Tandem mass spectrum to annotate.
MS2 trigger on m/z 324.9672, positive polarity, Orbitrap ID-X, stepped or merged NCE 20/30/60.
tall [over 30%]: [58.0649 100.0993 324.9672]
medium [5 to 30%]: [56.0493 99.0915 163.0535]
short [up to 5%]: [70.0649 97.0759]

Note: [M+H]+ assumed; M = 324.9672 - 1.0073 = 323.9599 Da.
The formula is C9H13BrN2O2S2 (-0.8 ppm, RDBE 4).
Candidate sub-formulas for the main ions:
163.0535 C5H11N2O2S+, loss of C4H3BrS
100.0993 C5H12N2+, loss of C4H2BrO2S2
99.0915 C5H11N2+, loss of C4H3BrO2S2
58.0649 C3H8N+, loss of C6H6BrNO2S2
56.0493 C3H6N+, loss of C6H8BrNO2S2
Assign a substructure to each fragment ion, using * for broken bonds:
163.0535 *S(=O)(=O)N1CCN(C)CC1
100.0993 *N1CCN(C)CC1
99.0915 *N1CCN(C)CC1
Our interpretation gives 1-[(5-bromo-2-thienyl)sulfonyl]-4-methylpiperazine (C9H13BrN2O2S2): CN1CCN(S(=O)(=O)c2ccc(Br)s2)CC1
